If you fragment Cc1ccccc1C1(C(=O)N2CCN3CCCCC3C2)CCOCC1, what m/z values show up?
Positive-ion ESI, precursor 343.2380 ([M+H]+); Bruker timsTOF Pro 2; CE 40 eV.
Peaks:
131.086 / 100
105.070 / 66
157.102 / 58
145.102 / 56
119.086 / 54
175.112 / 43
117.071 / 32
142.079 / 24
141.139 / 15
83.050 / 11
147.081 / 11
129.071 / 10
91.055 / 7
115.055 / 5
141.070 / 3
147.118 / 3
Collision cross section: 179.4
